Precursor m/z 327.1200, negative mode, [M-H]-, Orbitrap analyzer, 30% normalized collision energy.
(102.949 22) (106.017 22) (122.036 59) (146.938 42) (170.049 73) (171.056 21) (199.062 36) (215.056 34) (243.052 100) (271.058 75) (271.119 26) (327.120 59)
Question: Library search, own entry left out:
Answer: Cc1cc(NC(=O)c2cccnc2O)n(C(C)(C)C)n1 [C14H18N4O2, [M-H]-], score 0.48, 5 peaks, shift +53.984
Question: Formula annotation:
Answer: C15H16N6O3
Question: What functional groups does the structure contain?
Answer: ester; pyridine; pyrazole
Question: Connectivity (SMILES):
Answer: CC(C)(C)OC(=O)c1ccc(-n2[nH]cc(-n3ccnn3)c2=O)nc1
Question: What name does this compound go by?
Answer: IOX4
